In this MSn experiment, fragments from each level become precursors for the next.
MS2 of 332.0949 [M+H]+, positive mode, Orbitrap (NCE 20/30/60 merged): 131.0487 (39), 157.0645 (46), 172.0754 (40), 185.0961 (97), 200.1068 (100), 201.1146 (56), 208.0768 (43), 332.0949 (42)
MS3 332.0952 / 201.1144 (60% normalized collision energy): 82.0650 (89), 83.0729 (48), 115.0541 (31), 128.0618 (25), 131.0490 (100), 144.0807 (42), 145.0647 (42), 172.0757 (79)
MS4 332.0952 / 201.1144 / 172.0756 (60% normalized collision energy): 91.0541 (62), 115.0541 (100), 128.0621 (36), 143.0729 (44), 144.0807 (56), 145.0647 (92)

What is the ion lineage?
C17H18NO4S+, minus C4H3O3S gives C13H15NO+, minus C2H5 gives C11H10NO+
1. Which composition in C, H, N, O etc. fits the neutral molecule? C17H17NO4S
2. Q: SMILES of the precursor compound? O=S(=O)(c1ccoc1)N1CCCC2(C=Cc3ccccc3O2)C1
